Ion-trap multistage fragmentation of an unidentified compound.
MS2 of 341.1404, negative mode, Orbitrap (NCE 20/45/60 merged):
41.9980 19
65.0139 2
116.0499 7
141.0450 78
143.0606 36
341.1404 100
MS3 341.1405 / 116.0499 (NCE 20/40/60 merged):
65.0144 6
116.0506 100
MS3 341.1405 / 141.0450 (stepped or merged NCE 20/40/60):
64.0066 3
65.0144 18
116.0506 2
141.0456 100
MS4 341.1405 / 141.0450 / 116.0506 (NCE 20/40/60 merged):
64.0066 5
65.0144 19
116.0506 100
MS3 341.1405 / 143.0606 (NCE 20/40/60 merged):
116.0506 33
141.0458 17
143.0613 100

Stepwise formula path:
C21H17N4O-, minus C13H11N3O gives C8H6N-
C21H17N4O-, minus C12H12N2O gives C9H5N2-
C21H17N4O-, minus C12H10N2O gives C9H7N2-
adduct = [M-H]-
formula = C21H18N4O
smiles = Cc1ccc2nc(C)c(C(=O)NN=Cc3c[nH]c4ccccc34)cc2c1
